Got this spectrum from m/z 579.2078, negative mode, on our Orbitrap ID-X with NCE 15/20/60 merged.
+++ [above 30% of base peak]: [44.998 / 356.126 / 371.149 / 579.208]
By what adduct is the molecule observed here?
[M+HCOO]-
Neutral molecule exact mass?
534.2101
Elemental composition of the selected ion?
C28H35O13-
Key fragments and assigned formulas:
371.149 C21H23O6-; 356.126 C20H20O6-; 44.998 CHO2-
Can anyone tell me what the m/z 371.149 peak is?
C21H23O6-
What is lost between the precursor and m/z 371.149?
C7H12O7
What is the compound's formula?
C27H34O11
Sum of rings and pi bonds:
11
What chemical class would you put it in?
Lignan glycosides
Biosynthesis-based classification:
Shikimates and Phenylpropanoids / Lignans / Furofuranoid lignans
Substructure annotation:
alcohol; methoxy; glycoside; benzene ring
Which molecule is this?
Phillyrin
Structural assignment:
COc1ccc(C2OCC3C(c4ccc(OC5OC(CO)C(O)C(O)C5O)c(OC)c4)OCC23)cc1OC
